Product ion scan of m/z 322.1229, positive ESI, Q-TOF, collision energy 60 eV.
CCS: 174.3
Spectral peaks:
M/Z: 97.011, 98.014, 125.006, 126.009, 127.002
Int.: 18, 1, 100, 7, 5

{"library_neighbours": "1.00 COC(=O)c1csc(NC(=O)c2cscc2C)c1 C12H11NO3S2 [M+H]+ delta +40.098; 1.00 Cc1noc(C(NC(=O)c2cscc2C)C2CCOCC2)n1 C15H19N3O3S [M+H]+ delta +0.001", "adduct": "[M+H]+", "neutral_mass": "321.1147", "candidate_formulas": "C10H22F3N3OS2 (0.0 ppm), C15H19N3O3S (+2.8 ppm), C13H21F2N3S2 (+3.5 ppm), C11H19N3O8 (-5.0 ppm), C10H17F2N7OS (-8.4 ppm); 53 CHNOPSFCl formulas within 10 ppm", "formula": "C15H19N3O3S", "fragments": "125.006 C6H5OS+; 97.011 C5H5S+", "smiles": "Cc1ccc(C(=O)N2CCOCC2c2nnc(C(C)C)o2)s1"}
